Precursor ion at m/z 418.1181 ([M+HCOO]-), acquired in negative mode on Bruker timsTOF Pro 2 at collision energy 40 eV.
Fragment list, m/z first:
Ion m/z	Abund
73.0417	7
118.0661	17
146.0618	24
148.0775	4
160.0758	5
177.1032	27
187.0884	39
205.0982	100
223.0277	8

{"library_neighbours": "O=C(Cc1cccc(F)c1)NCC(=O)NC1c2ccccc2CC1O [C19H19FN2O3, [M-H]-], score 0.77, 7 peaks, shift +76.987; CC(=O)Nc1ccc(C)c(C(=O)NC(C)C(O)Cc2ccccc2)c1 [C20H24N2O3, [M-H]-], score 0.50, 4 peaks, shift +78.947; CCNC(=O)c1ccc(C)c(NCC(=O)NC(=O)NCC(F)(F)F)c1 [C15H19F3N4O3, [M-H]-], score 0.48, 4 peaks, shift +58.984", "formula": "C19H20ClN3O3", "fragments": "205.0982 C11H13N2O2-, 187.0884 C11H11N2O-, 177.1032 C10H13N2O-", "groups": "amide, alcohol, urea, benzene ring, aryl chloride", "smiles": "O=C(CNC(=O)NCc1ccc(Cl)cc1)NC1c2ccccc2CC1O", "name": "2-({[(4-chlorophenyl)methyl]carbamoyl}amino)-N-(2-hydroxy-2,3-dihydro-1H-inden-1-yl)acetamide"}
